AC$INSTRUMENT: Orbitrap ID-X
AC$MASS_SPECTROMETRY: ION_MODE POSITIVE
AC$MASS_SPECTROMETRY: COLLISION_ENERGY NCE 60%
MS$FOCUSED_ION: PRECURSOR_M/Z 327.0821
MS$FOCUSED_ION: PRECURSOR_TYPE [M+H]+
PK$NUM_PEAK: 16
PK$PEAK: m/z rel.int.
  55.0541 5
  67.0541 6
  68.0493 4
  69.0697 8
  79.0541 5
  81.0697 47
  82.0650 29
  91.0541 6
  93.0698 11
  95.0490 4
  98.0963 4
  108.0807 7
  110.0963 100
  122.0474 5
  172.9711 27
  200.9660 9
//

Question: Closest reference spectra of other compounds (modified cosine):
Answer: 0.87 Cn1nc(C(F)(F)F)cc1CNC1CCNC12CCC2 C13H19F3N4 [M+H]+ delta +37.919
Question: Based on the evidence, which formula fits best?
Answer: C13H19BrN4O
Question: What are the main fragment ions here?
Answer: 110.0963 C7H12N+; 82.0650 C5H8N+; 81.0697 C6H9+
Question: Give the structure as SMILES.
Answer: Cn1ncc(Br)c1CC(=O)NC12CCCC1NCC2
